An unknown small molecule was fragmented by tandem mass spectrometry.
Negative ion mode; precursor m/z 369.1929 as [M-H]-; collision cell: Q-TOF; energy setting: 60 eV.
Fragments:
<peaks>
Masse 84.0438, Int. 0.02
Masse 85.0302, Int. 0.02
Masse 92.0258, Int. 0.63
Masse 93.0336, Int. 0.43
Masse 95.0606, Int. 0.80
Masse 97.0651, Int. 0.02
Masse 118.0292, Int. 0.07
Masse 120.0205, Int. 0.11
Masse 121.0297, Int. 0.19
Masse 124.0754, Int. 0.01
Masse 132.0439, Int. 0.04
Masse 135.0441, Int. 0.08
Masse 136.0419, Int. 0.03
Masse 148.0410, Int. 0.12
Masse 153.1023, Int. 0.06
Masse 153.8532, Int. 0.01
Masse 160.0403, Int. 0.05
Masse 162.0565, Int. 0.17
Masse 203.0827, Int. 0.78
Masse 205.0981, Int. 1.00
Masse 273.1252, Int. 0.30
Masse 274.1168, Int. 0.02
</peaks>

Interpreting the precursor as [M-H]- gives M = 369.1929 + 1.0073, i.e. 370.2002 Da.
Entry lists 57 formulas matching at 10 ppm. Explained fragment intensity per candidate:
C20H26N4O3 -0.8 ppm, 100%
C15H27ClN8O +1.5 ppm, 99%
C14H27N8O2P +1.9 ppm, 100%
C13H26N10OS -2.7 ppm, 99%
Result: C20H26N4O3 (-0.8 ppm, RDBE 10). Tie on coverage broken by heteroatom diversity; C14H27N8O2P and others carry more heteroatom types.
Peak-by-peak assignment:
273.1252 C15H17N2O3-, loss of C5H8N2
205.0981 C11H13N2O2-, loss of C9H12N2O
203.0827 C11H11N2O2-, loss of C9H14N2O
162.0565 C9H8NO2-, loss of C11H17N3O
148.0410 C8H6NO2-, loss of C12H19N3O
135.0441 C8H7O2-, loss of C12H18N4O
121.0297 C7H5O2-, loss of C13H20N4O
95.0606 C5H7N2-, loss of C15H18N2O3
93.0336 C6H5O-, loss of C14H20N4O2
Confirmed: Cc1cc(C)n(C(C)CC(=O)N2CCN(C(=O)c3ccc(O)cc3)CC2)n1 (C20H26N4O3).
